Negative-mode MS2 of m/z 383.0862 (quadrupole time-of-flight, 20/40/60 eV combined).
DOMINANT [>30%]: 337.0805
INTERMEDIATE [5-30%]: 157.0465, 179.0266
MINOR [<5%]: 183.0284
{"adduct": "[M+HCOO]-", "formula": "C16H13F3N2O3", "rdbe": "10", "smiles": "NC(=O)c1cc(NC(=O)Cc2cccc(OC(F)F)c2)ccc1F"}
